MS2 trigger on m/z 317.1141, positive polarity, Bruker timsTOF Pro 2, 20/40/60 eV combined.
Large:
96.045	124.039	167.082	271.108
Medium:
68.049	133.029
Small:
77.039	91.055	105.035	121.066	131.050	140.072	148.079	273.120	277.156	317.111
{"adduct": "[M+H]+", "formula": "C16H16N2O5", "smiles": "Cc1noc(C(=O)N2CCOc3ccccc3C2C(=O)O)c1C"}
